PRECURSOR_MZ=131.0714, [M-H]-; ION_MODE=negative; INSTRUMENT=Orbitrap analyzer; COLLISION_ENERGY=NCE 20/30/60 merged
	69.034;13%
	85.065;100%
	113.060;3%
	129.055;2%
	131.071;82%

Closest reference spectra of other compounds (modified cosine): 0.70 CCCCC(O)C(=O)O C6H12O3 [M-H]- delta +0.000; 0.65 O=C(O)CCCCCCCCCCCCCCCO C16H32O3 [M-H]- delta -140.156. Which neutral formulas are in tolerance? C6H12O3 (+0.2 ppm). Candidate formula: C6H12O3. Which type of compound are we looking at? Fatty Acyls / Fatty acids and conjugates. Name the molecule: (R)-2-Hydroxy-4-methylpentanoic acid. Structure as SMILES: CC(C)CC(O)C(=O)O. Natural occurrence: Homo sapiens, Annona muricata.
